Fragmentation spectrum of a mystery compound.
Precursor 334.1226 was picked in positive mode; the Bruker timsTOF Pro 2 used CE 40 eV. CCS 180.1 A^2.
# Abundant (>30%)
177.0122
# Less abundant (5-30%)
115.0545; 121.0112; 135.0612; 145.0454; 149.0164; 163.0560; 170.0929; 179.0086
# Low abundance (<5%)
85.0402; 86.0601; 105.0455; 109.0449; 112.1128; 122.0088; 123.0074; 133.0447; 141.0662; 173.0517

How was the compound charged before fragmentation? [M+H]+. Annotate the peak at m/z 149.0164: C7H5N2S+. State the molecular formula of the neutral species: C16H19N3O3S. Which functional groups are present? carboxylic acid; amide; thiophene; pyrazole. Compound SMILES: O=C(NC(C(=O)O)C1CCCCC1)c1ccc(-c2cc[nH]n2)s1.
